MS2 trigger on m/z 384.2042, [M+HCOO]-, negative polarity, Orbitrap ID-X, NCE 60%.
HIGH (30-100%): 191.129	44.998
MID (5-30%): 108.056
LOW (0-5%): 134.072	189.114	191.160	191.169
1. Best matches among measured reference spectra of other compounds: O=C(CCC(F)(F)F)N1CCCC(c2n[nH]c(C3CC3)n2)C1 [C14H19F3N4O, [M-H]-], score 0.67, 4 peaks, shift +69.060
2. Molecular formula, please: C19H25N5O
3. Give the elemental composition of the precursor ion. C20H26N5O3-
4. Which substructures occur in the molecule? urea; benzene ring; piperidine; pyrimidine
5. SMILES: Cc1cc(NC2CCN(C(=O)Nc3ccc(C)c(C)c3)CC2)ncn1
